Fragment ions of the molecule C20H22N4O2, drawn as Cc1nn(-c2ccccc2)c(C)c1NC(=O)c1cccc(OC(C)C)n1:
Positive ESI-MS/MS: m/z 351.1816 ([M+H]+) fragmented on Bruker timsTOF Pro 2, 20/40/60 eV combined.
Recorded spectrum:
351.1833  100
309.1352  27
94.0294  21
291.1247  19
118.0658  15
214.0984  9
171.0920  7
122.0242  6
77.0395  6
188.1189  5
130.0656  4
Collision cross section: 193.9
